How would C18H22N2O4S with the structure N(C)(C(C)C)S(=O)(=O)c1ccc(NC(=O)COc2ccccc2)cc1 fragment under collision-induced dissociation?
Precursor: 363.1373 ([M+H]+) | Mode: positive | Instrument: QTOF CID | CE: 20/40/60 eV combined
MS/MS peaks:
# small peaks
242.082 108.047 [C3H10NOS+]
# mid-size peaks
104.051 [C7H6N+] 107.050 [C7H7O+] 105.058 [C7H7N+] 77.040 [C6H5+] 132.046 [C8H6NO+] 226.087 [C14H12NO2+] 198.092 [C13H12NO+] 156.012 [C6H6NO2S+] 183.069
# big peaks
290.049 [C14H12NO4S+] 321.091 [C15H17N2O4S+] 133.053 [C8H7NO+]
Collision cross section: 192.8
